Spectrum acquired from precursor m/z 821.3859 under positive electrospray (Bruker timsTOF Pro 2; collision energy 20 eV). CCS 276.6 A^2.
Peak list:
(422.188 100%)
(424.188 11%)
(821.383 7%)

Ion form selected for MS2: [2M+Na]+
MolecularFormula: C22H29N3O2S
